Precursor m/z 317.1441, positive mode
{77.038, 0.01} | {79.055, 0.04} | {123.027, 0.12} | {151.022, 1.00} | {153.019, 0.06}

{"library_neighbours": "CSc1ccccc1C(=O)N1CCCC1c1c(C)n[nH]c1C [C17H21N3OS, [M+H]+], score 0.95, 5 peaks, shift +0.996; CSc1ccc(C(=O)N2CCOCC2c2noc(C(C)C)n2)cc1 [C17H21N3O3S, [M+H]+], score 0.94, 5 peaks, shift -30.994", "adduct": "[M+H]+", "neutral_mass": "316.1358", "candidate_formulas": "C17H26Cl2O (+2.4 ppm), C10H19F3N4O4 (+3.1 ppm), C16H20N4OS (+3.3 ppm), C14H22FN2O3P (+5.1 ppm), C11H26FN2O3PS (-5.6 ppm); 42 CHNOPSFCl formulas within 10 ppm", "formula": "C16H20N4OS", "fragments": "151.022 C8H7OS+, 123.027 C7H7S+, 79.055 C6H7+", "smiles": "S(C)c1ccc(C(=O)N2CCN(c3nccn3C)CC2)cc1", "instrument": "Bruker timsTOF Pro 2", "collision_energy": "40 eV", "ccs": "175.0"}
